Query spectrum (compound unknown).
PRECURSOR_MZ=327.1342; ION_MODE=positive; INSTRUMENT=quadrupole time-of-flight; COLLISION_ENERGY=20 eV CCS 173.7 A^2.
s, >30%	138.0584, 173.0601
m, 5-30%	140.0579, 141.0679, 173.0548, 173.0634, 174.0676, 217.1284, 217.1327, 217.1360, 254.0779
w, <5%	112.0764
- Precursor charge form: [M+NH4]+
- From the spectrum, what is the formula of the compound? C13H18F3NO2S
- Translate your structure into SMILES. CCCCS(=O)(=O)NC(C)c1cccc(C(F)(F)F)c1
